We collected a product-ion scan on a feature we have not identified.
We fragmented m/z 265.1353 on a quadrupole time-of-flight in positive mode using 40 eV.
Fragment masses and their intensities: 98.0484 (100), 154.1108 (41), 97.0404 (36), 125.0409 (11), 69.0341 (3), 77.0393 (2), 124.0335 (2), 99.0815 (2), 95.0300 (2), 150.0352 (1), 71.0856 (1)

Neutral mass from [M+H]+: 265.1353 - 1.0073 = 264.1280 Da.
Mass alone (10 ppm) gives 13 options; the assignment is C14H17FN2O2, error +2.3 ppm, RDBE 7.
Proposed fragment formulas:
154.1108 C8H14N2O+, loss of C6H4FO
125.0409 C7H6FO+, loss of C7H12N2O
98.0484 C4H6N2O+, loss of C10H12FO
Fragments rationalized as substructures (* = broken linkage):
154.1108 *Cc1nnc(CC(C)(C)C)o1
125.0409 *COc1ccccc1F
98.0484 *Cc1nnc(C*)o1
The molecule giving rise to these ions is CC(C)(C)Cc1nnc(COc2ccccc2F)o1 (C14H17FN2O2).
Other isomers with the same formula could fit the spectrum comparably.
